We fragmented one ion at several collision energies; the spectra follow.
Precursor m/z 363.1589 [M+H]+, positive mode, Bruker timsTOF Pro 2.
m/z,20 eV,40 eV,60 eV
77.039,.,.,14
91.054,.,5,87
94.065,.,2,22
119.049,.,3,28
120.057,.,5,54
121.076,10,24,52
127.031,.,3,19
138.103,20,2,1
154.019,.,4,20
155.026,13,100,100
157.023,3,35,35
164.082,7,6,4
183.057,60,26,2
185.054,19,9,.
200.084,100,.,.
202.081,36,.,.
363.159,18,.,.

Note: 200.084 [C10H15ClNO+] is the top peak at low CE, replaced by 155.026 [C8H8ClO+] once the energy is high.
Question: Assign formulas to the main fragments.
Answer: 200.084 C10H15ClNO+, 183.057 C10H12ClO+, 155.026 C8H8ClO+, 138.103 C7H12N3+, 127.031 C7H8Cl+, 121.076 C7H9N2+, 119.049 C8H7O+, 94.065 C6H8N+
Question: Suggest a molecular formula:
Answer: C18H23ClN4O2
Question: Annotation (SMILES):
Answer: n1cc2c([nH]1)CCC(NC(=O)NCCc1cc(Cl)ccc1OCC)C2
